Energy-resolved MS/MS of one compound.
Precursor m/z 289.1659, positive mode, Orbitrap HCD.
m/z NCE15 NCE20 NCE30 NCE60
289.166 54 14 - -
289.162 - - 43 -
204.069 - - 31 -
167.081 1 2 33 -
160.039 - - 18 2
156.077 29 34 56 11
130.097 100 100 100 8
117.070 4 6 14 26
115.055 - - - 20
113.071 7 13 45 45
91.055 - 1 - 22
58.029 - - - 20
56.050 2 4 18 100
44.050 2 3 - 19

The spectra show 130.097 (C5H12N3O+) as the strongest signal at low energy, with 56.050 (C3H6N+) taking its place at high energy.
- Ion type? [M+H]+
- Fragment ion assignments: 167.081 C8H11N2O2+, 156.077 C6H10N3O2+, 130.097 C5H12N3O+, 117.070 C9H9+, 115.055 C9H7+, 113.071 C5H9N2O+, 91.055 C7H7+, 58.029 C2H4NO+
- What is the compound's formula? C15H20N4O2
- Top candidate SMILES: CNC(=O)NC1CN(C(=O)NC2CC2c2ccccc2)C1
- Putative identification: 3-[(methylcarbamoyl)amino]-N-[(1R,2S)-2-phenylcyclopropyl]azetidine-1-carboxamide
